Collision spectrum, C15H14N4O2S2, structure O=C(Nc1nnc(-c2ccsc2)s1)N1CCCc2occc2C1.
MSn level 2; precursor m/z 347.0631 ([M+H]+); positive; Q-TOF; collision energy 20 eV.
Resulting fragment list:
strong (>30%): 138.092 [C8H12NO+] 209.979 [C7H4N3OS2+] 347.063 [C15H15N4O2S2+]
medium (5-30%): 136.076 [C8H10NO+] 164.071 [C9H10NO2+]
weak (<5%): 121.065 [C8H9O+] 184.000 [C6H6N3S2+]
